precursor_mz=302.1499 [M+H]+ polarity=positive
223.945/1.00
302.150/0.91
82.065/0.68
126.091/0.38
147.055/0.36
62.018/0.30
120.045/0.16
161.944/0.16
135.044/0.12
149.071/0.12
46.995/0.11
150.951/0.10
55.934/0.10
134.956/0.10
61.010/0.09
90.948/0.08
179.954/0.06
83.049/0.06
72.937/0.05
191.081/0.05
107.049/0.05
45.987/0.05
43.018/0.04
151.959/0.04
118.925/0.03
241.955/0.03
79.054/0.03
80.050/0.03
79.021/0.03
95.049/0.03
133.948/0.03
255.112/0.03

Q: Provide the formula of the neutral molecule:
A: C16H19N3O3
Q: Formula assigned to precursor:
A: C16H20N3O3+
Q: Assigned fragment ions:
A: 149.071 C8H9N2O+; 147.055 C8H7N2O+; 135.044 C8H7O2+; 120.045 C7H6NO+; 82.065 C5H8N+
Q: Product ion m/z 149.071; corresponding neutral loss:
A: C8H11NO2
Q: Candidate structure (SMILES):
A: c1ccc2c(c1)OCC(c1noc(CC3CCNCC3)n1)O2
Q: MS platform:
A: Orbitrap ID-X
Q: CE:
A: stepped or merged NCE 15/20/30/60
